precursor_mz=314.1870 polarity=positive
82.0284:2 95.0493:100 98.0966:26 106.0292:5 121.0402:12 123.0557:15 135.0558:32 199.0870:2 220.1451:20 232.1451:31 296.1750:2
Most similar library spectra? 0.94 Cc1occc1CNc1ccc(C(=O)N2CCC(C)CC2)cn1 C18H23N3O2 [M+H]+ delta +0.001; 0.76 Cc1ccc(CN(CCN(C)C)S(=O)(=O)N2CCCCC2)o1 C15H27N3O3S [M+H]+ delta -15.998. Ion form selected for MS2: [M+H]+. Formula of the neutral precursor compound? C18H23N3O2. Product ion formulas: 232.1451 C13H18N3O+, 220.1451 C12H18N3O+, 135.0558 C7H7N2O+, 123.0557 C6H7N2O+, 121.0402 C6H5N2O+, 106.0292 C6H4NO+, 98.0966 C6H12N+, 95.0493 C6H7O+. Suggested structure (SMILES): Cc1occc1CNc1ccc(C(=O)N2CCCC(C)C2)cn1. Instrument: Bruker timsTOF Pro 2. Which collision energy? 40 eV. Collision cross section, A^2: 181.8.
